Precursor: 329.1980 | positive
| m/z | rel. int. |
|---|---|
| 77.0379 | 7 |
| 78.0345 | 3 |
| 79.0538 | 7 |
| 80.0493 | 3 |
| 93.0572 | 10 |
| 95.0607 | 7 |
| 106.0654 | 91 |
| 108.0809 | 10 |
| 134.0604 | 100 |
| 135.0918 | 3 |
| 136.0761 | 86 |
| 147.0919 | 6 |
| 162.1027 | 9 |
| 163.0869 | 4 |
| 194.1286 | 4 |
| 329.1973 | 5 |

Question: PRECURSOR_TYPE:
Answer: [M+H]+
Question: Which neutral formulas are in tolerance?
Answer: C12H30Cl2N6 (-0.5 ppm), C18H24N4O2 (+2.4 ppm), C18H32OS2 (+3.9 ppm), C10H28N6O4S (+4.4 ppm), C11H21FN10O (+7.1 ppm); 30 CHNOPSFCl formulas within 10 ppm
Question: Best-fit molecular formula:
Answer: C18H24N4O2
Question: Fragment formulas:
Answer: 162.1027 C9H12N3+, 136.0761 C8H10NO+, 134.0604 C8H8NO+, 108.0809 C7H10N+, 106.0654 C7H8N+, 95.0607 C5H7N2+, 93.0572 C6H7N+, 79.0538 C6H7+
Question: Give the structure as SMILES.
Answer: CCc1cncc(C(=O)N2CC(COC)C(c3cnn(C)c3)C2)c1
Question: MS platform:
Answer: Bruker timsTOF Pro 2
Question: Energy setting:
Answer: 40 eV
Question: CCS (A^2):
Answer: 187.6
